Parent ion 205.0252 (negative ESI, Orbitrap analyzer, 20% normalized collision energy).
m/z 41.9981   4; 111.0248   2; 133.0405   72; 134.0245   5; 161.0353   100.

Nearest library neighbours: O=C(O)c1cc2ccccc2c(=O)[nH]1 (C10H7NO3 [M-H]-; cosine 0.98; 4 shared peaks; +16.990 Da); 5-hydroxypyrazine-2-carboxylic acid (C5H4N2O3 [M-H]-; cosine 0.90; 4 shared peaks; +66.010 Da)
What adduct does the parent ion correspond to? [M-H]-
Monoisotopic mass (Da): 206.0328
Which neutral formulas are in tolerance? C7H8F2N2OS (-0.3 ppm), C9H6N2O4 (-1.4 ppm), C6H10ClF3O2 (+1.6 ppm), C5H10F3O3P (+2.5 ppm); 5 CHNOPSFCl formulas within 5 ppm
Suggest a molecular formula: C9H6N2O4
Which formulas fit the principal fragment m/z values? 161.0353 C8H5N2O2-; 134.0245 C7H4NO2-; 133.0405 C7H5N2O-; 41.9981 CNO-
Neutral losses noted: CO2 (carbon dioxide) to 161.0353
List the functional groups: carboxylic acid; imide; pyridine
SMILES: O=C(O)CN1C(=O)c2ccncc2C1=O
